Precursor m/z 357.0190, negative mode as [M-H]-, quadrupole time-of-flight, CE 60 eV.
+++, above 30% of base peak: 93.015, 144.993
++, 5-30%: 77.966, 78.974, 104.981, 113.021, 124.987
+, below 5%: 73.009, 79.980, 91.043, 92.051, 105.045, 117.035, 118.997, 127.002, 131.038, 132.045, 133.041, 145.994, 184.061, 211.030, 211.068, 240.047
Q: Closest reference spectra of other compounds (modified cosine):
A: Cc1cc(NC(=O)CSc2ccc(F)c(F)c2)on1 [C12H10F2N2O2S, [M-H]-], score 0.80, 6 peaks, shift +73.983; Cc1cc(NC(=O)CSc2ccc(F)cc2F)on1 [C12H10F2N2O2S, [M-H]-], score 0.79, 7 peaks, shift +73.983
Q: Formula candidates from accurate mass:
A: C14H12F2N2O3S2 (+1.5 ppm), C19H9F3O2S (-3.5 ppm), C12H6N8O4S (+8.4 ppm), C10H8F2N8OS2 (+9.0 ppm), C13H6N6O7 (-9.8 ppm); 171 CHNOPSFCl formulas within 10 ppm
Q: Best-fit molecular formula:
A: C14H12F2N2O3S2
Q: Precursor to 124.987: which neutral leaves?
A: C8H9FN2O3S
Q: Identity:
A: 2-[(2,4-difluorophenyl)sulfanyl]-N-(4-sulfamoylphenyl)acetamide
Q: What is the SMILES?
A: c1c(F)ccc(SCC(=O)Nc2ccc(S(N)(=O)=O)cc2)c1F
